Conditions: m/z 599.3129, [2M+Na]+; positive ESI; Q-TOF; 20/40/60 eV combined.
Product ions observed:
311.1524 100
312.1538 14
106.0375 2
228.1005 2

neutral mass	288.1620
formula	C12H24N4O2S
smiles	O=S(=O)(CC(C)C(C)(C)C)NC(C)c1nncn1C
name	2,3,3-trimethyl-N-[1-(4-methyl-4H-1,2,4-triazol-3-yl)ethyl]butane-1-sulfonamide
